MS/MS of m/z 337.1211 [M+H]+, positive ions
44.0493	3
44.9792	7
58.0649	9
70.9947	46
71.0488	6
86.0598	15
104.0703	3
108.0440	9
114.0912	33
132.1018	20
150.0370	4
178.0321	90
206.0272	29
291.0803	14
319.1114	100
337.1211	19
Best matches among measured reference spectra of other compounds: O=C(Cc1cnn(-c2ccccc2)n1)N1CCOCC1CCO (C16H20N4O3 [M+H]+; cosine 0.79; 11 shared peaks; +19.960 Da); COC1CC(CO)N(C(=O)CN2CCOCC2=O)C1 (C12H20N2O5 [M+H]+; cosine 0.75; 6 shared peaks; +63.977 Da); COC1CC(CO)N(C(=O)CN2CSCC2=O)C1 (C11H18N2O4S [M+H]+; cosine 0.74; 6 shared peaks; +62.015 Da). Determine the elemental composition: C16H20N2O4S. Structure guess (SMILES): Cc1ccc(-c2nc(CC(=O)N3CCOCC3CCO)cs2)o1. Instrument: Orbitrap ID-X. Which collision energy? merged NCE 20/30/60.
